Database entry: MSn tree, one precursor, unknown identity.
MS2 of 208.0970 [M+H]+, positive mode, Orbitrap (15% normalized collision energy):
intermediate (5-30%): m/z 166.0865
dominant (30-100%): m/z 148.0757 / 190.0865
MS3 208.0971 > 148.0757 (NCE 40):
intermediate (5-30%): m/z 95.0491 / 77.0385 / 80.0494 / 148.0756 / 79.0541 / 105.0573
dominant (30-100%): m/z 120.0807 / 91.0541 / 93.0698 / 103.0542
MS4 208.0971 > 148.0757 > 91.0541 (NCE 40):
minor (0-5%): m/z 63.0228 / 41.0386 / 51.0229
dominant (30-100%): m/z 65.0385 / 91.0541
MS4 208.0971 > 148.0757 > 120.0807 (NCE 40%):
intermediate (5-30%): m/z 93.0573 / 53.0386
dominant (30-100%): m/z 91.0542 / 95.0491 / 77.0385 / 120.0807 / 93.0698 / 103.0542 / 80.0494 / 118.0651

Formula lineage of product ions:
C11H14NO3+ -(C2H4O2)-> C9H10NO+ -(C2H3NO)-> C7H7+
C11H14NO3+ -(C2H4O2)-> C9H10NO+ -(CO)-> C8H10N+
Identify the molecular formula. C11H13NO3. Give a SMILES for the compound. N(C(C)=O)c1c(C)cc(C)cc1C(=O)O.
